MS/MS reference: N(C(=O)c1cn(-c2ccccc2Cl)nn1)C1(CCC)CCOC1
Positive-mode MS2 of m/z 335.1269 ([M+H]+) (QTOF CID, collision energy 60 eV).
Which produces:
over 30%: 111.000 117.058 123.000 150.011 178.006
5 to 30%: 114.034 115.042 132.069
